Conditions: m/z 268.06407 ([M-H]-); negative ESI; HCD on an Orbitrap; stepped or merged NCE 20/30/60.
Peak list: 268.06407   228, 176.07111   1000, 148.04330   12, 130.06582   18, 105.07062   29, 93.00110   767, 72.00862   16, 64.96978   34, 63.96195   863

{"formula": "C12H15NO4S", "name": "2-(ethanesulfonyl)-1,2,3,4-tetrahydroisoquinoline-3-carboxylic acid", "smiles": "CCS(=O)(=O)N1Cc2ccccc2CC1C(=O)O"}
